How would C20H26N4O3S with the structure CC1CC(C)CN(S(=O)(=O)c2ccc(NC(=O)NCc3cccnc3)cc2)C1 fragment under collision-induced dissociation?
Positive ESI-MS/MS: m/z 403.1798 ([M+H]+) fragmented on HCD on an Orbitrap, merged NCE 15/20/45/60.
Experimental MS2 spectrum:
(403.179 99) (C20H27N4O3S+); (135.055 63) (C7H7N2O+); (114.127 18) (C7H16N+); (112.112 23) (C7H14N+); (110.060 17); (108.044 89); (93.057 18) (C6H7N+); (92.049 100) (C6H6N+)
